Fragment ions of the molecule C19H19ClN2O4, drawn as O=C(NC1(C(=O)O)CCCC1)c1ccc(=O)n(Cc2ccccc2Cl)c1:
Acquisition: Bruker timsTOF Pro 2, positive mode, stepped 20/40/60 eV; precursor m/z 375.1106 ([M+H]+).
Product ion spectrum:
84.081[26] <C5H10N+>, 89.039[52] <C7H5+>, 99.000[37], 122.024[32] <C6H4NO2+>, 125.016[1000] <C7H6Cl+>, 205.098[103] <C11H13N2O2+>,
220.053[28] <C12H11ClNO+>, 233.093[29], 246.032[60] <C13H9ClNO2+>, 375.111[331] <C19H20ClN2O4+>
Ion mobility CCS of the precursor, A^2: 188.6
